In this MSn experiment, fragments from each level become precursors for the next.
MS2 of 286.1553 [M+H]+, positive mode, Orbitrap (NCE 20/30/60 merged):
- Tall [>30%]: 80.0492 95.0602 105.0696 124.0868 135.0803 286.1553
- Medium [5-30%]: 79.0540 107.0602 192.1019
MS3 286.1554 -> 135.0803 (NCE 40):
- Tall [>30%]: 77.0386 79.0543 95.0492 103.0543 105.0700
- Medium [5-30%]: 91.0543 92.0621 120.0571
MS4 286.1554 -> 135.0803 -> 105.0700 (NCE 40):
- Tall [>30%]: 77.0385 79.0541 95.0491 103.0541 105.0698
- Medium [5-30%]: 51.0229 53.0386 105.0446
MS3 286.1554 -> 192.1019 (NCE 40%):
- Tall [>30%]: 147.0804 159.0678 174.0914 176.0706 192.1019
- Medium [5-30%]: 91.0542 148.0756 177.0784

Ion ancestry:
C16H20N3O2+ -(C7H9N3O)-> C9H11O+ -(CH2O)-> C8H9+
C16H20N3O2+ -(C5H6N2)-> C11H14NO2+
FORMULA	C16H19N3O2
SMILES	COc1cccc(C(C)C(=O)N2CCc3[nH]ncc3C2)c1
